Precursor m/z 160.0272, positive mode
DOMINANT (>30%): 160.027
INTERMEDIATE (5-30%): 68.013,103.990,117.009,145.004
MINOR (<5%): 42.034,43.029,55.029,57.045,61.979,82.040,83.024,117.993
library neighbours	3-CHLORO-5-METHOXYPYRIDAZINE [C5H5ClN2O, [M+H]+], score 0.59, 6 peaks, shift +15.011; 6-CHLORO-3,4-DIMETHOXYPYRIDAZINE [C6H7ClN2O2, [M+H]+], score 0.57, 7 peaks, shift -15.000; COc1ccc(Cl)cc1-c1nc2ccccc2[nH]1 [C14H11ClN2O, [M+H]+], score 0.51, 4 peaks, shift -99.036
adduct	[M+H]+
candidate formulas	C5H6ClN3O (-0.1 ppm), C4H6N3O2P (+1.0 ppm)
formula	C5H6ClN3O
neutral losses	CH3 (a methyl radical) to 145.004
rdbe	4
groups	methoxy; aryl chloride
smiles	COc1cc(Cl)nnc1N
instrument	Orbitrap ID-X
collision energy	merged NCE 20/45/60
